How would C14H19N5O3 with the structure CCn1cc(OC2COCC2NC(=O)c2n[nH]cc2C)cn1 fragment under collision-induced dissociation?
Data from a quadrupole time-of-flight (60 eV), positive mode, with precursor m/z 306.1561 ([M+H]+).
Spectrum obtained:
109.040:100[C5H5N2O+] 108.056:7[C5H6N3+] 113.072:5[C5H9N2O+] 81.045:5[C4H5N2+] 97.040:4[C4H5N2O+] 85.040:2[C3H5N2O+]
Ion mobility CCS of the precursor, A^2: 170.2
